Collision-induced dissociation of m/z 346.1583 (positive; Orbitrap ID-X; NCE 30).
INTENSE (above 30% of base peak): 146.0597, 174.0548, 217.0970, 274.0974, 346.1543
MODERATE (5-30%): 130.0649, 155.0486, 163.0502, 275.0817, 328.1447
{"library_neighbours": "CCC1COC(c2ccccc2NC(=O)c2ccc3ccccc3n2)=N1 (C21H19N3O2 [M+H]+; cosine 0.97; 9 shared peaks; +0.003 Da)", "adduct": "[M+H]+", "formula": "C18H23N3O2S", "rdbe": "9"}
